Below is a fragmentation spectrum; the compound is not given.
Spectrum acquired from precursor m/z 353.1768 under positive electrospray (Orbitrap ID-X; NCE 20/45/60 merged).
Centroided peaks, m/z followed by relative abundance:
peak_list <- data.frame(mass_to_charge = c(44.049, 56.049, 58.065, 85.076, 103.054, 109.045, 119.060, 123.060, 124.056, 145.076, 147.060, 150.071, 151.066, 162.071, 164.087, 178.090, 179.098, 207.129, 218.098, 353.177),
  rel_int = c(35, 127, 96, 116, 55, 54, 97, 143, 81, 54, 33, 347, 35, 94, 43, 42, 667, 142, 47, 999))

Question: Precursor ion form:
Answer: [M+H]+
Question: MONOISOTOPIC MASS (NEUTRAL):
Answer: 352.1699
Question: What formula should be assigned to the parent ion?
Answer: C20H22FN4O+
Question: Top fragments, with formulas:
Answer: 179.098 C10H12FN2+; 150.071 C9H9FN+; 123.060 C8H8F+
Question: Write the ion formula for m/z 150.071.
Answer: C9H9FN+
Question: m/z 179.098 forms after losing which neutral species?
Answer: C10H10N2O
Question: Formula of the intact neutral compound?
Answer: C20H21FN4O
Question: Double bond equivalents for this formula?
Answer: 12
Question: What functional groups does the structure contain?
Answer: amide; secondary amine; benzene ring; piperazine; imidazole; aryl fluoride
Question: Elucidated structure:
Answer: CC(C(=O)N1CCNC(c2cccc(F)c2)C1)n1cnc2ccccc21
